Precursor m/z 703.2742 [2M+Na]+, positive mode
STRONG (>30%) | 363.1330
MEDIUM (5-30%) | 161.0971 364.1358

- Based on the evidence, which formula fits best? C19H20N2O4
- Suggested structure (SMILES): COc1ccc(C(NC(=O)c2ccc(C(=O)O)c(C)n2)C2CC2)cc1
- MS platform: Bruker timsTOF Pro 2
- CE: 40 eV
- CCS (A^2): 268.9
